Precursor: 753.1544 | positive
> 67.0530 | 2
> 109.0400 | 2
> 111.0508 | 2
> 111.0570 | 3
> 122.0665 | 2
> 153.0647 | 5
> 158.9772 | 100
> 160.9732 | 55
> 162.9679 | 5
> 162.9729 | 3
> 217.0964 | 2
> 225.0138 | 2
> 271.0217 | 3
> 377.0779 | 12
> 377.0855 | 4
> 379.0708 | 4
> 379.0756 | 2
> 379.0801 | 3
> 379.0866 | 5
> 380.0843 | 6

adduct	[2M+H]+
neutral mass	376.0745
formula	C19H18Cl2N2O2
fragments	158.9772 C7H5Cl2+, 153.0647 C7H9N2O2+
groups	amide, benzene ring, pyridine, aryl chloride
name	2-(cyclopent-2-en-1-yl)-N-{1-[(3,4-dichlorophenyl)methyl]-6-oxo-1,6-dihydropyridin-3-yl}acetamide
smiles	O=C(CC1C=CCC1)Nc1ccc(=O)n(Cc2ccc(Cl)c(Cl)c2)c1
instrument	Bruker timsTOF Pro 2
collision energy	60 eV
ccs	271.9
